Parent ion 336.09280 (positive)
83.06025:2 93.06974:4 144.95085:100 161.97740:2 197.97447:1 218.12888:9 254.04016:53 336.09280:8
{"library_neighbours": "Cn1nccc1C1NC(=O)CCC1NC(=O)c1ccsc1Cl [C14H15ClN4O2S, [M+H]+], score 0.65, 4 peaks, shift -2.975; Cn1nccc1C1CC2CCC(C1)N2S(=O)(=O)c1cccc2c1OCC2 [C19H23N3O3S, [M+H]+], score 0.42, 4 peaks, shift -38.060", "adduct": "[M+H]+", "candidate_formulas": "C14H20ClFNO3P (+0.6 ppm), C16H18ClN3OS (-1.2 ppm), C8H20Cl2FN7S (-2.0 ppm); 37 CHNOPSFCl formulas within 5 ppm", "formula": "C16H18ClN3OS", "smiles": "Cc1cnn(C2CC3CCC(C2)N3C(=O)c2ccc(Cl)s2)c1", "instrument": "Orbitrap ID-X", "collision_energy": "NCE 30%"}
